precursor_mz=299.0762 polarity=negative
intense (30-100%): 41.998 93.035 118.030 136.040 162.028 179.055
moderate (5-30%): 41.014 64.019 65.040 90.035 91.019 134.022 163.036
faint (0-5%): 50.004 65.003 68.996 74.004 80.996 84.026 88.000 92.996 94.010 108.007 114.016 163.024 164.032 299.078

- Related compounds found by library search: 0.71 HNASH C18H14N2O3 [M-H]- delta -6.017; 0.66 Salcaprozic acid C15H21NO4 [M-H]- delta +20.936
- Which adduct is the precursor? [M-H]-
- Give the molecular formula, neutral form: C12H11F3N4O2
- Structure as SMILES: C(=O)(NC(C)c1nc(C(F)(F)F)n[nH]1)c1ccccc1O
- Instrument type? Orbitrap ID-X, MSn scans merged into one pseudo-MS2
- Which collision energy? merged NCE 20/30/40/60
